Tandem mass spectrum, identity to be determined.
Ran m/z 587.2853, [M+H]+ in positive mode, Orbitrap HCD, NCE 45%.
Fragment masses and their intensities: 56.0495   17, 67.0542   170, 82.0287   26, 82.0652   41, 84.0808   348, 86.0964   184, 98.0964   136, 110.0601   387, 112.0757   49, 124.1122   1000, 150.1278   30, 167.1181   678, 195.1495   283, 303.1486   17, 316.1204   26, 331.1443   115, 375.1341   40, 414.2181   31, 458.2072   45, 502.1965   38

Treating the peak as [M+H]+ leaves a neutral of 587.2853 - 1.0073 = 586.2780 Da.
Even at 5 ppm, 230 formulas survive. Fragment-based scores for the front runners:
C27H39N8O5P -0.1 ppm, 100%
C26H35FN10O5 +0.7 ppm, 100%
C25H42N6O8S -0.8 ppm, 100%
C33H38N4O6 -1.9 ppm, 100%
Candidate C33H38N4O6 preferred (-1.9 ppm, RDBE 17); candidates such as C27H39N8O5P achieve the same coverage only with more heteroatom kinds.
Subformula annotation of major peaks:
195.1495 C11H19N2O+, loss of C22H20N2O5
167.1181 C9H15N2O+, loss of C24H24N2O5
124.1122 C8H14N+, loss of C25H25N3O6
110.0601 C6H8NO+, loss of C27H31N3O5
84.0808 C5H10N+, loss of C28H29N3O6; tetrahydropyridinium (piperidine type)
Fragment-to-structure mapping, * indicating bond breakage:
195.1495 *C(=O)N1CCC(N2CCCCC2)CC1
110.0601 *C(=O)N1CCC(*)CC1
84.0808 *N1CCCCC1
Natural-product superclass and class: Alkaloids; Tryptophan alkaloids; Pyrroloquinoline alkaloids
Final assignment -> irinotecan, C33H38N4O6, CCc1c2c(nc3ccc(OC(=O)N4CCC(N5CCCCC5)CC4)cc13)-c1cc3c(c(=O)n1C2)COC(=O)C3(O)CC
